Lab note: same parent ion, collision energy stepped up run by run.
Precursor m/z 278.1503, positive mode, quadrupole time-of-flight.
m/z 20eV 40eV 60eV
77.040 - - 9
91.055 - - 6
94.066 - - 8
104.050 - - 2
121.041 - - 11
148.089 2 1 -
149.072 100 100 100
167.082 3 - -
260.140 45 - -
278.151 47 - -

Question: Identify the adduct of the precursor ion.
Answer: [M+H]+
Question: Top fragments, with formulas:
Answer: 260.140 C14H18N3O2+; 149.072 C8H9N2O+; 121.041 C6H5N2O+
Question: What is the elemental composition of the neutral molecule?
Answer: C14H19N3O3
Question: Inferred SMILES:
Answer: O=C(NC1CCC(C(=O)O)C1)c1n[nH]c2c1CCCC2
Question: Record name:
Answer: 3-(4,5,6,7-tetrahydro-1H-indazole-3-amido)cyclopentane-1-carboxylic acid
